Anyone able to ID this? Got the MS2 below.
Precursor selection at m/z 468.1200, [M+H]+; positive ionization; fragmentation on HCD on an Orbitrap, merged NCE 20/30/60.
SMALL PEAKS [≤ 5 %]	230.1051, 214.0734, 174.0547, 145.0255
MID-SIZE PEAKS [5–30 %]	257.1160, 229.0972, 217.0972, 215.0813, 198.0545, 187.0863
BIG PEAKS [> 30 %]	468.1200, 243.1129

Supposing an [M+H]+ ion, M works out to 468.1200 - 1.0073 = 467.1127 Da.
With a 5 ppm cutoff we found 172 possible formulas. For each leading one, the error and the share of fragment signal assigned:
C21H20F3N3O4S +0.1 ppm, 100%
C23H18FN3O7 -0.3 ppm, 100%
C19H14F5N7O2 -0.4 ppm, 100%
The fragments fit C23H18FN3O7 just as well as C21H20F3N3O4S, but the true formula is C21H20F3N3O4S (+0.1 ppm, RDBE 12).
What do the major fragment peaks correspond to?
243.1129 C14H15N2O2+, loss of C7H6F3NO2S
230.1051 C13H14N2O2+, loss of C8H7F3NO2S
229.0972 C13H13N2O2+, loss of C8H8F3NO2S
217.0972 C12H13N2O2+, loss of C9H8F3NO2S
215.0813 C12H11N2O2+, loss of C9H10F3NO2S
214.0734 C12H10N2O2+, loss of C9H11F3NO2S
187.0863 C11H11N2O+, loss of C10H10F3NO3S
145.0255 C7H4F3+, loss of C14H17N3O4S
Fragments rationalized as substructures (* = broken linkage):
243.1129 *CCn1nc(-c2ccc(OCC)cc2)ccc1=O
230.1051 *Cn1nc(-c2ccc(OCC)cc2)ccc1=O
229.0972 *Cn1nc(-c2ccc(OCC)cc2)ccc1=O
217.0972 *n1nc(-c2ccc(OCC)cc2)ccc1=O
Our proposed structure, c1(C(F)(F)F)ccccc1S(=O)(=O)NCCn1nc(-c2ccc(OCC)cc2)ccc1=O, matches the formula C21H20F3N3O4S.
